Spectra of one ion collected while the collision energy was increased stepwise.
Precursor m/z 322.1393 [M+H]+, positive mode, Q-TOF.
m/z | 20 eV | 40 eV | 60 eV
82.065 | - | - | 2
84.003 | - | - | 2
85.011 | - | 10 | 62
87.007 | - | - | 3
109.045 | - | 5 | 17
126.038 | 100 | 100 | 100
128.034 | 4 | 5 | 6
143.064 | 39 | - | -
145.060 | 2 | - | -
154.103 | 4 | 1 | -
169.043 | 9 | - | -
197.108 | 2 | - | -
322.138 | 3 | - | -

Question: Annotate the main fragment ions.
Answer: 143.064 C6H11N2S+, 126.038 C6H8NS+, 109.045 C7H6F+
Question: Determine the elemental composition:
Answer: C16H20FN3OS
Question: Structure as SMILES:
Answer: Cc1nc(C(C)NC(=O)NCCCc2cccc(F)c2)cs1
